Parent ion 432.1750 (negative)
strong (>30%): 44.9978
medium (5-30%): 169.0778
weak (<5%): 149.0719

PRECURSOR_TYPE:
[M+HCOO]-
Formula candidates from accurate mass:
C15H29Cl2F2N5 (0.0 ppm), C18H24F3N3O3 (-0.5 ppm), C22H27FNO2P (+1.2 ppm); 40 CHNOPSFCl formulas within 5 ppm
Molecular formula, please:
C18H24F3N3O3
Precursor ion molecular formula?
C19H25F3N3O5-
Main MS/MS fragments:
169.0778 C8H10FN2O-, 149.0719 C8H9N2O-
SMILES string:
O=C(NC1CCN(C(=O)c2ccoc2)CC1)C1CCCN(CC(F)(F)F)C1
Which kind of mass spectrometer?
Orbitrap ID-X
Energy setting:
60% (normalized)
